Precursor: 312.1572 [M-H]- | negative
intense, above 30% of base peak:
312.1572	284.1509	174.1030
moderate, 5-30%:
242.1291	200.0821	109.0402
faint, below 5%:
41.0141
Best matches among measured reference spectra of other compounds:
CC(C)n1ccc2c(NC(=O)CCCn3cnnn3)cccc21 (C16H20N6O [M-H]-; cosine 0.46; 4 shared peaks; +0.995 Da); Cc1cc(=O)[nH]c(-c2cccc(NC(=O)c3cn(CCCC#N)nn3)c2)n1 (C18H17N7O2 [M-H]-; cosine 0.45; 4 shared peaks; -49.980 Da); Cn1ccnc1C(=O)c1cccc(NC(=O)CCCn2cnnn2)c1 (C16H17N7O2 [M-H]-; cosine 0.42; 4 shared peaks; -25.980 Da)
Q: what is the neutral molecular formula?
C15H19N7O
Can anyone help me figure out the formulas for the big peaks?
242.1291 C14H16N3O-, 200.0821 C11H10N3O-, 174.1030 C10H12N3-
Predicted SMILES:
CC(C)c1nc2ccc(NC(=O)CCCn3cnnn3)cc2[nH]1
Instrument:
Orbitrap ID-X
Energy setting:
20% (normalized)
